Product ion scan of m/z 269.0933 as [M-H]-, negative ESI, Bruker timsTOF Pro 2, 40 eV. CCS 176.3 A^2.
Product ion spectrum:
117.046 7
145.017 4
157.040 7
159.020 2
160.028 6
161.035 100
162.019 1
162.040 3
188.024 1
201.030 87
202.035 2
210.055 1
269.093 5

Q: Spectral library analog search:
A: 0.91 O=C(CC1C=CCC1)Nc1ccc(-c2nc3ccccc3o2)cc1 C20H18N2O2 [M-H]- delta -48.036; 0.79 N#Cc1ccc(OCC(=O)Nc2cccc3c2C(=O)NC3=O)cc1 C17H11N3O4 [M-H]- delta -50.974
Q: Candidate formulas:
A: C15H14N2O3 (+0.5 ppm), C12H18ClF3O (+2.8 ppm), C10H15ClN6O (+3.7 ppm); 29 CHNOPSFCl formulas within 10 ppm
Q: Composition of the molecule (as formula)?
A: C15H14N2O3
Q: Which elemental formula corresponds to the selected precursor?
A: C15H13N2O3-
Q: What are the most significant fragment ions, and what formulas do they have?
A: 201.030 C10H5N2O3-; 161.035 C8H5N2O2-; 160.028 C8H4N2O2-; 157.040 C9H5N2O-; 117.046 C7H5N2-
Q: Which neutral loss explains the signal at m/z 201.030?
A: C5H8
Q: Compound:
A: 2-(cyclopent-2-en-1-yl)-N-(1,3-dioxo-2,3-dihydro-1H-isoindol-5-yl)acetamide
Q: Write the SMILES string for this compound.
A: C(C(=O)Nc1ccc2c(c1)C(=O)NC2=O)C1C=CCC1
